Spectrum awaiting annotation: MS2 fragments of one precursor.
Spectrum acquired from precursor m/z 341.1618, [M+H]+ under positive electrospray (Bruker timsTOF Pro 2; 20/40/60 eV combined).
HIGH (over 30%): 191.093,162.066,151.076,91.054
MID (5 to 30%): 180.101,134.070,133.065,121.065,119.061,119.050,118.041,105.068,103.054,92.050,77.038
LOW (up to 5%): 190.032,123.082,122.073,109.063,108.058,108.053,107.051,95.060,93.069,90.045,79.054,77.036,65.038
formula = C18H20N4O3
groups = alcohol; methoxy; secondary amine; benzene ring; pyridine
smiles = c1cccc(OC)c1C(CO)NCc1nc(-c2cc(C)ccn2)no1
name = 2-(2-methoxyphenyl)-2-({[3-(4-methylpyridin-2-yl)-1,2,4-oxadiazol-5-yl]methyl}amino)ethan-1-ol
